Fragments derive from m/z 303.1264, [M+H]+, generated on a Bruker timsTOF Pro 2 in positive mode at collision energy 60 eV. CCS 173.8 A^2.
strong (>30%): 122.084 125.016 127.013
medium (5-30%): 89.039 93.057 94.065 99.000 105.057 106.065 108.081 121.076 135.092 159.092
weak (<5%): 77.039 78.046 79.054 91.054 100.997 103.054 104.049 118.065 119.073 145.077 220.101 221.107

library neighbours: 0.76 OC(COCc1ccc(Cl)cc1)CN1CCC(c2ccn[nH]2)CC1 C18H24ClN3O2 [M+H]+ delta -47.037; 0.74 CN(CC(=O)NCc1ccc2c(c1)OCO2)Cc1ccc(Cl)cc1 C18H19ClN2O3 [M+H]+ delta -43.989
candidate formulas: C17H19ClN2O (+1.8 ppm), C14H19FO6 (+8.5 ppm), C12H16F6N2 (-8.8 ppm); 44 CHNOPSFCl formulas within 10 ppm
formula: C17H19ClN2O
fragments: 125.016 C7H6Cl+, 122.084 C7H10N2+, 121.076 C7H9N2+
groups: amide, aniline nitrogen, benzene ring, aryl chloride
smiles: CCNc1cc(C)ccc1NC(=O)Cc1ccc(Cl)cc1
